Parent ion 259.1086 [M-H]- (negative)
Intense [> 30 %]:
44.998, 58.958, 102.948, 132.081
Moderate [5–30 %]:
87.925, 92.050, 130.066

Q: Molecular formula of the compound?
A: C14H16N2O3
Q: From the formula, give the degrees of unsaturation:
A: 8
Q: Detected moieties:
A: carboxylic acid; lactam; pyridine
Q: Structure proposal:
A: O=C(O)C1CCC(=O)N(C2CC2)C1c1ccncc1
Q: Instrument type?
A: Orbitrap ID-X
Q: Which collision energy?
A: NCE 60%
